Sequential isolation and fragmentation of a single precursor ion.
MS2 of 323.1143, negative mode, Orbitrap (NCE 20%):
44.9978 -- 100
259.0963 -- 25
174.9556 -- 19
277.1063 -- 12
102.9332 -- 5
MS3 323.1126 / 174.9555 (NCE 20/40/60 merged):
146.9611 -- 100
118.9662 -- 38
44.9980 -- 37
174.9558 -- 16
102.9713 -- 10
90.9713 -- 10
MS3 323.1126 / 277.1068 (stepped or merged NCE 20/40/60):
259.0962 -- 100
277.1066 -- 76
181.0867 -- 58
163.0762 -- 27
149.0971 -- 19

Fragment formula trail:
C16H19O7-, minus CH2O2 gives C15H17O5-
1. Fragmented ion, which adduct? [M+HCOO]-
2. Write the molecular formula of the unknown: C15H18O5
3. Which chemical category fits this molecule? Benzopyrans
4. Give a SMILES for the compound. CC1=C2C(O)C(=O)OC(c3ccoc3)C2(C)CCC1O
5. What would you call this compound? dictamdiol A
6. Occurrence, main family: Rutaceae
